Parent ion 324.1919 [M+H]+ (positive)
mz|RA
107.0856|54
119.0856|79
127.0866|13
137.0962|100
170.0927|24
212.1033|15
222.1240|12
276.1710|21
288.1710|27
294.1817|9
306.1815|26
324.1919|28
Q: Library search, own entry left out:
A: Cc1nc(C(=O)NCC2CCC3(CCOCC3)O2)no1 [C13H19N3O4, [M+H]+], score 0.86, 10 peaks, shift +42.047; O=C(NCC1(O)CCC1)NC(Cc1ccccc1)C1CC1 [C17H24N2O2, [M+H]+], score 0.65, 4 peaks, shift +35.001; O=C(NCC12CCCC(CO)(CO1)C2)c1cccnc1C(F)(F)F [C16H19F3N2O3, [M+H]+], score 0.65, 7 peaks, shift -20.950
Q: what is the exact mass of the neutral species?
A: 323.1845
Q: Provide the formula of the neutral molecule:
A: C16H25N3O4
Q: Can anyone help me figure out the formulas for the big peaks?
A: 306.1815 C16H24N3O3+; 288.1710 C16H22N3O2+; 276.1710 C15H22N3O2+; 212.1033 C9H14N3O3+; 170.0927 C7H12N3O2+; 137.0962 C9H13O+; 119.0856 C9H11+; 107.0856 C8H11+
Q: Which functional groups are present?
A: amide
Q: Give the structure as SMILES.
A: C1CC2(CCOCC2)OC1CNC(=O)c1nnc(C(C)(C)C)o1
Q: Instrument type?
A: Orbitrap ID-X
Q: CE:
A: NCE 20%
